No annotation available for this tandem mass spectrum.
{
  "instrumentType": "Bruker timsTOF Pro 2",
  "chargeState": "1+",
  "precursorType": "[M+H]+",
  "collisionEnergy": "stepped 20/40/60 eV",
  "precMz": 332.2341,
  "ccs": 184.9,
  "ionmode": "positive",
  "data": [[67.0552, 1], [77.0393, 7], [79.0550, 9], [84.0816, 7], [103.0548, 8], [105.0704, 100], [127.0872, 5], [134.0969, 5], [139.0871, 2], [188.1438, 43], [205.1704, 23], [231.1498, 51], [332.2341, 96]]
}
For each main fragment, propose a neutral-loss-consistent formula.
231.1498 C14H19N2O+; 205.1704 C13H21N2+; 188.1438 C13H18N+; 105.0704 C8H9+; 103.0548 C8H7+; 84.0816 C5H10N+; 79.0550 C6H7+; 77.0393 C6H5+
Give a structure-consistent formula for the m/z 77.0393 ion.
C6H5+
Hallmark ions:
77.0393 = phenyl
Q: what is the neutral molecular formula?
C19H29N3O2
Q: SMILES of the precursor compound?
O=C(NCC1CCCN1CCc1ccccc1)NCC1(O)CCC1
